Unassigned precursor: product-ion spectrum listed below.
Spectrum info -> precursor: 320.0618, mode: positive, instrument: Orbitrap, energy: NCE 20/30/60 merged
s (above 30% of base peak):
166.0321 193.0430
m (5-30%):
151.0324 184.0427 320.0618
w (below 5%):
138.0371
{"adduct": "[M+H]+", "formula": "C15H14ClN3OS", "name": "2-[(2-chloroanilino)methyl]-5,6-dimethylthieno[2,3-d]pyrimidin-4(3H)-one", "smiles": "Cc1sc2nc(CNc3ccccc3Cl)[nH]c(=O)c2c1C"}
